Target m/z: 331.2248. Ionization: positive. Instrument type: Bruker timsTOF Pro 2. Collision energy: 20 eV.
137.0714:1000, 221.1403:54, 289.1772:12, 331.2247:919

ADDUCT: [M+H]+
NEUTRAL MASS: 330.2168
CANDIDATE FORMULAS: C17H26N6O (+2.2 ppm), C17H34N2S2 (+3.6 ppm), C21H30O3 (-6.0 ppm), C16H30N2O5 (+6.2 ppm); 17 CHNOPSFCl formulas within 10 ppm
FORMULA: C17H26N6O
PRECURSOR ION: C17H27N6O+
SMILES: Cc1nn(C)c(C)c1C(=O)N1CCCC(c2nncn2C(C)C)C1
